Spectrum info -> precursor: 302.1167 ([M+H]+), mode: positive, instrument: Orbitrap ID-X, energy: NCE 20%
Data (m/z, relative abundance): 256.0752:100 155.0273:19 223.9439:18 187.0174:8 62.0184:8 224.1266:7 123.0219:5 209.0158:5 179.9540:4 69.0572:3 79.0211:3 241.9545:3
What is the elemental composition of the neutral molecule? C12H19N3O4S
Assigned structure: CCOC(=O)c1c(S(=O)(=O)N2CCCC2)nn(C)c1C
